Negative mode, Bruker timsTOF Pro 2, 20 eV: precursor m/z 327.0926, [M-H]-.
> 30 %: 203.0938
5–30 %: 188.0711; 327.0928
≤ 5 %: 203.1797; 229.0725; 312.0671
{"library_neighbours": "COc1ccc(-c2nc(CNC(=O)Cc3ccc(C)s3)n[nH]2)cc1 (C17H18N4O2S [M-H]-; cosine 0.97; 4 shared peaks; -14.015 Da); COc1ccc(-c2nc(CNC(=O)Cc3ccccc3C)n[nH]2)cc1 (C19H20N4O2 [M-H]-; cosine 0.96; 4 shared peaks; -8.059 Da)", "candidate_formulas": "C16H16N4O2S (+1.5 ppm), C13H14F2N4O4 (+4.8 ppm), C12H12N10S (+9.6 ppm); 72 CHNOPSFCl formulas within 10 ppm", "formula": "C16H16N4O2S", "smiles": "COc1ccc(-c2nc(CNC(=O)Cc3cccs3)n[nH]2)cc1"}
